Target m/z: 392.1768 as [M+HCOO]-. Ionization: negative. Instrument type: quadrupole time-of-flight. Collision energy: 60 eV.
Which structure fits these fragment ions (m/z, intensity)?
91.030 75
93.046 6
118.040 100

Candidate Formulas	C13H28ClF2N3O3 (-0.4 ppm), C17H25N5OS (+1.8 ppm), C15H27FN3O3P (+3.4 ppm), C9H24ClF2N9O (+7.4 ppm); 36 CHNOPSFCl formulas within 10 ppm
Formula	C17H25N5OS
Fragments	118.040 C6H4N3-; 93.046 C5H5N2-
Rdbe	8
Groups	urea; thioether; pyridine
Smiles	CSC1CCC(NC(=O)NC(c2nnc3ccccn23)C(C)C)C1
